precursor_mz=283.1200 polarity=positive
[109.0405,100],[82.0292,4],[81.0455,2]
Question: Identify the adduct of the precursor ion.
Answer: [M+H]+
Question: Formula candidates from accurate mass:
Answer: C9H20Cl2N6 (+0.3 ppm), C13H19N2O3P (-2.1 ppm), C15H14N4O2 (+3.7 ppm), C10H14F4N4O (+8.3 ppm); 28 CHNOPSFCl formulas within 10 ppm
Question: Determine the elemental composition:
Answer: C15H14N4O2
Question: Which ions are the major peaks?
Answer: 109.0405 C5H5N2O+
Question: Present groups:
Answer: amide, benzene ring, pyrazole
Question: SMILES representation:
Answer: Cc1c(NC(=O)c2cnn(C)c2)cccc1-c1ncco1
Question: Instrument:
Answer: Bruker timsTOF Pro 2
Question: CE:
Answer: 60 eV
Question: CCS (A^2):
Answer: 170.2
